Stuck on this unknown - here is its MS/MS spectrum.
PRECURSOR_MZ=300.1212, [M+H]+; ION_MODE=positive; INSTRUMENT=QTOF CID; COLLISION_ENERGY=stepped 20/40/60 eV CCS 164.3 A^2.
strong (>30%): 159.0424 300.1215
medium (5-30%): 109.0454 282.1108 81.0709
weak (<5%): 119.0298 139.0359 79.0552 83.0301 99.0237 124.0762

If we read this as [M+H]+, the neutral should be 300.1212 - 1.0073 = 299.1139 Da.
10 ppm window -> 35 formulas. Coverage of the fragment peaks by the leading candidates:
C10H14FN7O3 -1.0 ppm, 100%
C12H17F4NO3 -1.8 ppm, 98%
C15H16F3NO2 +2.0 ppm, 100%
C8H13F4N7O +7.2 ppm, 98%
Peak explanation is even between C15H16F3NO2 and C10H14FN7O3. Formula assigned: C15H16F3NO2 (+2.0 ppm, RDBE 7).
So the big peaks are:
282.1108 C15H15F3NO+, loss of water (H2O)
159.0424 C8H6F3+, loss of C7H11NO2
139.0359 C8H5F2+, loss of C7H12FNO2
81.0709 C6H9+, loss of C9H8F3NO2
Fragment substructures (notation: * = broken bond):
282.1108 *C(=O)C1CC2CCC1N2Cc1cccc(C(F)(F)F)c1
159.0424 *Cc1cccc(C(F)(F)F)c1
The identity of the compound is O=C(O)C1CC2CCC1N2Cc1cccc(C(F)(F)F)c1, formula C15H16F3NO2.
